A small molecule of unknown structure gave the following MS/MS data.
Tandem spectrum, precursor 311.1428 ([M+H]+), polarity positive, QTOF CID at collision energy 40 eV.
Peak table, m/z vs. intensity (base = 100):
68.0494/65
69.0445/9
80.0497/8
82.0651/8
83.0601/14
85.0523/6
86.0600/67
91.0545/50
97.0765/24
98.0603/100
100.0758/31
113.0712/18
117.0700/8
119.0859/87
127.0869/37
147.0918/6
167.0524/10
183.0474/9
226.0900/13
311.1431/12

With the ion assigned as [M+H]+, the free molecule has mass 311.1428 - 1.0073 = 310.1355.
Of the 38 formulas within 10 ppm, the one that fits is C15H22N2O3S (+1.3 ppm, RDBE 6).
Given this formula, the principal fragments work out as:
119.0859 C9H11+, loss of C6H12N2O3S
98.0603 C5H8NO+, loss of C10H15NO2S
91.0545 C7H7+, loss of C8H16N2O3S; benzyl/tropylium
86.0600 C4H8NO+, loss of C11H15NO2S
68.0494 C4H6N+, loss of C11H17NO3S
Bond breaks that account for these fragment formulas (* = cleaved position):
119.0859 *c1cccc(C(C)C)c1
98.0603 *COC1CNCC1*
86.0600 *OC1CNCC1*
68.0494 *C1CNCC1*
Assigned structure CC(C)c1cccc(S(=O)(=O)N2CCOC3CNCC32)c1; molecular formula C15H22N2O3S.
